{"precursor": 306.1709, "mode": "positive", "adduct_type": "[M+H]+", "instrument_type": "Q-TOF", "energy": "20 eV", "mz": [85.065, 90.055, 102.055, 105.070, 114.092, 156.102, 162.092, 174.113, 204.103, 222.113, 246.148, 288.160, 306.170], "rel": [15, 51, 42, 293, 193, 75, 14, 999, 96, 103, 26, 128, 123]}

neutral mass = 305.1627
formula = C17H23NO4
rdbe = 7
smiles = Cc1ccccc1CC(=O)N(CCC(=O)O)C1CCOCC1
